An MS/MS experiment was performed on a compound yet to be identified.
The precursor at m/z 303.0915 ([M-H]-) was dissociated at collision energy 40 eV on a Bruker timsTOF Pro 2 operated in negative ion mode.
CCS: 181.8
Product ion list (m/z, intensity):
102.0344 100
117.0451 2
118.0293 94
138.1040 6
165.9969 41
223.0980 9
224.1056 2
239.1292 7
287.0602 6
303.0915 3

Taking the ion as [M-H]-, the neutral mass is 303.0915 + 1.0073 = 304.0988 Da.
Elemental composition C14H16N4O2S (-2.0 ppm, RDBE 9), picked from 52 formulas within 10 ppm.
Product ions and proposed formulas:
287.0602 C13H11N4O2S-, loss of CH4
165.9969 C7H4NO2S-, loss of C7H11N3
138.1040 C7H12N3-, loss of C7H3NO2S
102.0344 C7H4N-, loss of C7H11N3O2S
Assign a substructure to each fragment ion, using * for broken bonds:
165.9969 *S(=O)(=O)c1ccc(C#N)cc1
138.1040 *Nc1cc(C(C)(C)C)n[nH]1
102.0344 *c1ccc(C#N)cc1
Taken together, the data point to CC(C)(C)c1cc(NS(=O)(=O)c2ccc(C#N)cc2)[nH]n1 (C14H16N4O2S).
